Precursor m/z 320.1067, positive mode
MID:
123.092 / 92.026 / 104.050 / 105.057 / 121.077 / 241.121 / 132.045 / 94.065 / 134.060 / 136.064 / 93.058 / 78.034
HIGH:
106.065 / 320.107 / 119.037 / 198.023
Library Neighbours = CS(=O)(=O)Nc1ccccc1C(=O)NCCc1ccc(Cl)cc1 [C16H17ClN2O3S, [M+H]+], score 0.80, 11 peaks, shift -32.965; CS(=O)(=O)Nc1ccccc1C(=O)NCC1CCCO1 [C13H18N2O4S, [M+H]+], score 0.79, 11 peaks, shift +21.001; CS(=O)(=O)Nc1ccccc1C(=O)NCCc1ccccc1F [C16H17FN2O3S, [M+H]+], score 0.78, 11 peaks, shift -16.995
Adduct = [M+H]+
Neutral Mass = 319.0991
Candidate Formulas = C15H17N3O3S (+1.1 ppm), C14H19ClFNO4 (+2.4 ppm), C10H18ClN7OS (+3.8 ppm), C12H15F6NO2 (-4.0 ppm), C10H17F4N3O2S (+5.2 ppm); 59 CHNOPSFCl formulas within 10 ppm
Formula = C15H17N3O3S
Smiles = CS(=O)(=O)Nc1ccccc1C(=O)NCCc1ccccn1
Instrument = Bruker timsTOF Pro 2
Collision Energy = stepped 20/40/60 eV
Ccs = 163.9
